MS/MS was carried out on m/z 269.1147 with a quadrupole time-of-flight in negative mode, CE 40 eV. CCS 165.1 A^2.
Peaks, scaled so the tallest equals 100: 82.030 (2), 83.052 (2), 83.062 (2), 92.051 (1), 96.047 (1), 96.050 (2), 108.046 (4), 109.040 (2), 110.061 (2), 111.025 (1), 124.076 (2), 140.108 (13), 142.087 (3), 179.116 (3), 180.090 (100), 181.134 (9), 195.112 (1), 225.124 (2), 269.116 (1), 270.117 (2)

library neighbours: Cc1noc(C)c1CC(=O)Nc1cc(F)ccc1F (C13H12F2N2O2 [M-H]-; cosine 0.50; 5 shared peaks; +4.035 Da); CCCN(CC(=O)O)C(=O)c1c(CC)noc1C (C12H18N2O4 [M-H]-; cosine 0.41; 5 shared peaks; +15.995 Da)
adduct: [M-H]-
candidate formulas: C12H18N2O5 (+1.5 ppm), C10H20F2N2O2S (+2.3 ppm), C9H19FN2O6 (-2.7 ppm), C12H21ClF2O2 (+8.0 ppm); 21 CHNOPSFCl formulas within 10 ppm
formula: C12H18N2O5
fragments: 181.134 C10H17N2O-, 180.090 C9H12N2O2-, 142.087 C7H12NO2-, 140.108 C8H14NO-, 108.046 C6H6NO-
rdbe: 5
groups: carboxylic acid; amide; carbamate; piperidine
smiles: CN1C(=O)OCC1C(=O)N1CCC(C)(C(=O)O)CC1
